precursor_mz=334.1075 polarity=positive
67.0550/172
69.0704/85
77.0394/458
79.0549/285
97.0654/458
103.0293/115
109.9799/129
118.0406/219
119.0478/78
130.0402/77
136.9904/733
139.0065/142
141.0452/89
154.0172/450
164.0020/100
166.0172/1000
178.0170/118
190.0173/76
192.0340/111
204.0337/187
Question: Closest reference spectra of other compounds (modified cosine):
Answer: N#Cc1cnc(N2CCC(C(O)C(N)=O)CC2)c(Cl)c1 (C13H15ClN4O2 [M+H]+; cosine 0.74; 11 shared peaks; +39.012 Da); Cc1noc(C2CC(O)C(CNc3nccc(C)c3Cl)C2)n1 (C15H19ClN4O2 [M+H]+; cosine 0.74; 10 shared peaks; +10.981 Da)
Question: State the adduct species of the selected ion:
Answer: [M+H]+
Question: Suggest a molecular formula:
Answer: C15H16ClN5O2
Question: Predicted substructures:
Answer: nitrile, pyridine, aryl chloride
Question: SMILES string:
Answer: c1(NC(c2nc(C)no2)C2CCOCC2)ncc(C#N)cc1Cl
Question: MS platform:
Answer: Bruker timsTOF Pro 2
Question: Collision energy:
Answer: 60 eV
Question: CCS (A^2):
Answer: 178.8
